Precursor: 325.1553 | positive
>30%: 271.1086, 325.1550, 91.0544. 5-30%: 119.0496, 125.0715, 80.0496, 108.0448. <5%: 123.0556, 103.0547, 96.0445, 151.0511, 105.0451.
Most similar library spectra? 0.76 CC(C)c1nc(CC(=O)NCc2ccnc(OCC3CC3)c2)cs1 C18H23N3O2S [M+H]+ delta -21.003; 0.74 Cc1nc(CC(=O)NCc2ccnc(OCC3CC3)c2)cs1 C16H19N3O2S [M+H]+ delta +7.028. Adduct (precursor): [M+H]+. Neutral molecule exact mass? 324.1474. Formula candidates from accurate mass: C12H26ClN4O2P (-0.5 ppm), C16H21FN2O4 (-1.6 ppm), C19H20N2O3 (+1.9 ppm); 42 CHNOPSFCl formulas within 10 ppm. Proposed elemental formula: C19H20N2O3. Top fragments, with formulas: 271.1086 C15H15N2O3+; 119.0496 C8H7O+; 91.0544 C7H7+. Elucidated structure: O=C(NCc1ccnc(OCC2CC2)c1)C1Cc2ccccc2O1. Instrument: Bruker timsTOF Pro 2. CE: stepped 20/40/60 eV. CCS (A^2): 176.9.
